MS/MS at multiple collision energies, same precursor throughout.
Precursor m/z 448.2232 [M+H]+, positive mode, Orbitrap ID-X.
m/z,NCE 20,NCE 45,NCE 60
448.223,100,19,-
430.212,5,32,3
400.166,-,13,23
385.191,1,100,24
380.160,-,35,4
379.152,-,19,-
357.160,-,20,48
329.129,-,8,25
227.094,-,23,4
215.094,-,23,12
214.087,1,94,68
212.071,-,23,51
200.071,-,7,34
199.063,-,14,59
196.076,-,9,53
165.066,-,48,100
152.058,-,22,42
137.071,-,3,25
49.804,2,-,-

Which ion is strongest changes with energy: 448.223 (C26H30N3O4+) at the low end, 165.066 (C8H9N2O2+) at the high end.
fragments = 430.212 C26H28N3O3+; 400.166 C24H22N3O3+; 385.191 C25H25N2O2+; 380.160 C21H22N3O4+; 379.152 C21H21N3O4+; 357.160 C23H21N2O2+; 329.129 C21H17N2O2+; 227.094 C14H13NO2+
formula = C26H29N3O4
smiles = CC1(C)C=Cc2c(ccc3c2N=C2C3(O)CC34NC(=O)C5(CCCN5C3=O)CC4C2(C)C)O1
name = Taichunamide H
reported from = Aspergillus versicolor
